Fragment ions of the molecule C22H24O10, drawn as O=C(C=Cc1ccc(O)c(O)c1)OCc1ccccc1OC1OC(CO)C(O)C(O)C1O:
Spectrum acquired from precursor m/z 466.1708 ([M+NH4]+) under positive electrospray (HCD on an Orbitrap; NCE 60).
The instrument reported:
- large, above 30% of base peak: 107.049 [C7H7O+]
- medium, 5-30%: 79.054 [C6H7+]
- small, below 5%: 95.049 [C6H7O+], 131.049 [C9H7O+], 133.064 [C9H9O+], 163.039 [C9H7O3+]
